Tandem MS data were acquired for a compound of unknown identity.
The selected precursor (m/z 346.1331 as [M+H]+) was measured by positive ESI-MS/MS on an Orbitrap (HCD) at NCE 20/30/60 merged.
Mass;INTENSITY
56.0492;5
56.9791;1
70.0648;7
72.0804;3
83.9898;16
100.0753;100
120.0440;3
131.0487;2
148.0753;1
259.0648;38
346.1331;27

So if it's [M+H]+, the molecule itself is 346.1331 - 1.0073 = 345.1258 Da.
Of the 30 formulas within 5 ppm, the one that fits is C16H19N5O2S (-0.4 ppm, RDBE 10).
Reading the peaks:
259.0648 C12H11N4OS+, loss of morpholine (C4H9NO)
100.0753 C5H10NO+, loss of C11H10N4OS; methylene-morpholinium
70.0648 C4H8N+, loss of C12H12N4O2S
56.0492 C3H6N+, loss of C13H14N4O2S
Product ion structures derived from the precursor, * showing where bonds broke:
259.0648 *Cc1nnc2sc(-c3ccccc3OCC)nn12
100.0753 *CN1CCOCC1
Annotation: CCOc1ccccc1-c1nn2c(CN3CCOCC3)nnc2s1, C16H19N5O2S
